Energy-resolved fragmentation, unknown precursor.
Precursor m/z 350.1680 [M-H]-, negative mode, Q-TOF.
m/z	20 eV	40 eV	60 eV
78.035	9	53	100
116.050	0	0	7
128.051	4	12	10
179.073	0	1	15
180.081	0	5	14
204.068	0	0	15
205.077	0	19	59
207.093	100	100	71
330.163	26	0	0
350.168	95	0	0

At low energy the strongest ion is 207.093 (C14H11N2-), but at high energy 78.035 (C5H4N-) outgrows it.
- For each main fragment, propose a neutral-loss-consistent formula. 330.163 C21H20N3O-, 207.093 C14H11N2-, 205.077 C14H9N2-, 128.051 C9H6N-, 78.035 C5H4N-
- Neutral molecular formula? C21H22FN3O
- Structure, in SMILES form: O=C(NCCC1(F)CCC1)c1cc2ccccc2n1Cc1ccncc1
